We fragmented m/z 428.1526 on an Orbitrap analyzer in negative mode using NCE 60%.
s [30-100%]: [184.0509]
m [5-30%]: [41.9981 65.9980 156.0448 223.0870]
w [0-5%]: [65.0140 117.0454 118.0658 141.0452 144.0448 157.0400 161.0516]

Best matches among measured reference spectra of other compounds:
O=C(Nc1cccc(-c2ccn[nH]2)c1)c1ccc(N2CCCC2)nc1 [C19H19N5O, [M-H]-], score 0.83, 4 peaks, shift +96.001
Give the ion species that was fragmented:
[M-H]-
Which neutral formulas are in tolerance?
C11H27F3N5O7P (-0.3 ppm), C24H20FN5O2 (-0.5 ppm), C24H28FNOS2 (+0.6 ppm), C15H26ClF2N5O5 (+1.9 ppm), C16H27N7O3S2 (-4.2 ppm); 79 CHNOPSFCl formulas within 5 ppm
Which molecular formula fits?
C24H20FN5O2
Tentative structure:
c1(NC(=O)c2ccncc2)ccc(C(C)NC(=O)c2cn[nH]c2-c2ccccc2F)cc1
